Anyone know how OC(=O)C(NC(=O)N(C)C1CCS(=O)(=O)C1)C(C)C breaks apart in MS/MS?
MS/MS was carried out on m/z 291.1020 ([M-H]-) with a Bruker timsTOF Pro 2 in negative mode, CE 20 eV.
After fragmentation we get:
142.0510; 100.0% C6H8NO3-
116.0711; 34.9% C5H10NO2-
173.0928; 15.8% C7H13N2O3-
291.1025; 6.6% C11H19N2O5S-
99.0447; 2.9% C5H7O2-
